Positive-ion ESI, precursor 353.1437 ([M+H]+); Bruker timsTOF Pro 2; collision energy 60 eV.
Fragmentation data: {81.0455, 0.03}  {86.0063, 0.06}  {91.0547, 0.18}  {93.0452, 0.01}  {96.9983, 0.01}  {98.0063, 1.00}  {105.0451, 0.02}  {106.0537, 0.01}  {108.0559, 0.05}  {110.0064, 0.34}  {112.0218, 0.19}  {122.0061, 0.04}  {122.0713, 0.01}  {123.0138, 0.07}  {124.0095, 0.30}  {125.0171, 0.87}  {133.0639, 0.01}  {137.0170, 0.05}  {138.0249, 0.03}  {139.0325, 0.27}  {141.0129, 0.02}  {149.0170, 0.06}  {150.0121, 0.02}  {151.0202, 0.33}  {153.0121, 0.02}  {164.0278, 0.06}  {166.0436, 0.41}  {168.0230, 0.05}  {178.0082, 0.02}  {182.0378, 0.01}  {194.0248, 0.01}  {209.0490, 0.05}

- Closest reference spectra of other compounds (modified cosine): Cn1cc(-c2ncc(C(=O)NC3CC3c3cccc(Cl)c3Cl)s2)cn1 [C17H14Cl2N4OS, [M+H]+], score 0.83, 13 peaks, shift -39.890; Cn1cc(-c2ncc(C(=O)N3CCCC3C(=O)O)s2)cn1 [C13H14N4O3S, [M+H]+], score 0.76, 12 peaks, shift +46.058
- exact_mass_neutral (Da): 352.1358
- Formulas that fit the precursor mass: C19H20N4OS (+1.8 ppm), C11H19ClF2N8O (+7.3 ppm), C18H19F3N2O2 (-9.8 ppm); 78 CHNOPSFCl formulas within 10 ppm
- Anyone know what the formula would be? C19H20N4OS
- Translate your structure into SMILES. Cn1cc(-c2ncc(C(=O)NC3CCCC3c3ccccc3)s2)cn1
